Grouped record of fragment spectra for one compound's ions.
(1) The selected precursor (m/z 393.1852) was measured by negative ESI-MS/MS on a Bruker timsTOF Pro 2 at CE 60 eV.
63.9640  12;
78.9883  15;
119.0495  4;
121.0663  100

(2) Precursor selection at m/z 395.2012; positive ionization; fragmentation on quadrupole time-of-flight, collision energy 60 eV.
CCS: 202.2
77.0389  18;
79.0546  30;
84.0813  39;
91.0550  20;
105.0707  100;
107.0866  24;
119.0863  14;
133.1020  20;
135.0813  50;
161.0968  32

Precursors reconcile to 394.1925 from 393.1852 as [M-H]-, 394.1939 from 395.2012 as [M+H]+.
1. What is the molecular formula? C20H30N2O4S
2. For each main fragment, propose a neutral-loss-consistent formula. from the [M+H]+ precursor, 161.0968 C11H13O+, 135.0813 C9H11O+, 105.0707 C8H9+, 84.0813 C5H10N+, 79.0546 C6H7+
3. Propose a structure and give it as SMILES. Cc1ccc(OC2CCN(C(=O)NCC3(CS(C)(=O)=O)CC3)CC2)cc1C
